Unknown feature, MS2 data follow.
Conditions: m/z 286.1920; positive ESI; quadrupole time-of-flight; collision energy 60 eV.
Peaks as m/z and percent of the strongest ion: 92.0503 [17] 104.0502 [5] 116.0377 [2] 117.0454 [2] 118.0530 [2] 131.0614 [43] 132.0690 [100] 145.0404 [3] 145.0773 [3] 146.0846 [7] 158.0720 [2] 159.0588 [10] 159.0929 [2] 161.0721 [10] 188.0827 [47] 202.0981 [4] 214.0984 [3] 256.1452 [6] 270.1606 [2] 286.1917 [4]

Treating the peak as [M+H]+ leaves a neutral of 286.1920 - 1.0073 = 285.1847 Da.
Exam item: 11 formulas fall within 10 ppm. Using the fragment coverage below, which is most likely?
C9H25ClFN7 +1.1 ppm, 24%
C17H23N3O +2.1 ppm, 96%
C10H20FN9 +7.6 ppm, 55%
Flag: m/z 161.0721 has no C10H20FN9-derived formula; C17H23N3O gives C9H9N2O+.
The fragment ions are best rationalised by C17H23N3O (delta +2.1 ppm, RDBE 8).
How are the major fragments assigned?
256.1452 C15H18N3O+, loss of C2H6
214.0984 C12H12N3O+, loss of C5H12
202.0981 C11H12N3O+, loss of C6H12
188.0827 C10H10N3O+, loss of C7H14
161.0721 C9H9N2O+, loss of C8H15N
132.0690 C8H8N2+, loss of C9H16NO
131.0614 C8H7N2+, loss of C9H17NO
92.0503 C6H6N+, loss of C11H18N2O
It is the C17H23N3O compound drawn as CC1CCN(C(=O)c2ccc3c(c2)ncn3C)CC1(C)C.
